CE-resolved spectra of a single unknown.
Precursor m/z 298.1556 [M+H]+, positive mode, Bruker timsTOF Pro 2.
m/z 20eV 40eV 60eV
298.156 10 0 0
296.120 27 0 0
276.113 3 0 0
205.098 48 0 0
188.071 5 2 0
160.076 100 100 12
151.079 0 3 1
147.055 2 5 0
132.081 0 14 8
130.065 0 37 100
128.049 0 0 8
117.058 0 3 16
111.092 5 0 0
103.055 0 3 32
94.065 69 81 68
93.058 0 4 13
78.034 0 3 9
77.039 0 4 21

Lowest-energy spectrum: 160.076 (C10H10NO+) on top. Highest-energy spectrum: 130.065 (C9H8N+) on top.
Which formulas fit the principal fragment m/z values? 205.098 C11H13N2O2+; 160.076 C10H10NO+; 132.081 C9H10N+; 130.065 C9H8N+; 117.058 C8H7N+; 94.065 C6H8N+; 93.058 C6H7N+; 77.039 C6H5+
Elemental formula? C17H19N3O2
Annotation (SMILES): N(CCc1ccc[nH]1)C(=O)Cc1c[nH]c2cccc(OC)c12
